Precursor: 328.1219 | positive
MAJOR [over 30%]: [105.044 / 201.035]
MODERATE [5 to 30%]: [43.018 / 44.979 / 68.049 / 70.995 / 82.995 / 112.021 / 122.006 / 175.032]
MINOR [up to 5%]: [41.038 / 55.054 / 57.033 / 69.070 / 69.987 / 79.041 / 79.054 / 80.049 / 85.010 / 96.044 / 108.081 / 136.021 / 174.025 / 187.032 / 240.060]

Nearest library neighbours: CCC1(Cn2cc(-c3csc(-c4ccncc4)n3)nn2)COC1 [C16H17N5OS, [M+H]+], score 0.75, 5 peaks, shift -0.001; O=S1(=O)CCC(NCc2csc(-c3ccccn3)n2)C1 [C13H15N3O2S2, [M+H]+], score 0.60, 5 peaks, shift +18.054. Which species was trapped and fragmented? [M+H]+. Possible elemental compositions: C14H19FN3O3P (-0.6 ppm), C16H17N5OS (-2.3 ppm), C16H23ClNO2P (-2.7 ppm); 24 CHNOPSFCl formulas within 5 ppm. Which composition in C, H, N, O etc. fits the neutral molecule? C16H17N5OS. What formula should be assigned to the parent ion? C16H18N5OS+. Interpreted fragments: 201.035 C10H7N3S+, 105.044 C6H5N2+, 43.018 C2H3O+. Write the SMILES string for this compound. CCC1(Cn2cc(-c3csc(-c4ccccn4)n3)nn2)COC1. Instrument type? Orbitrap ID-X. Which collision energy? NCE 60.
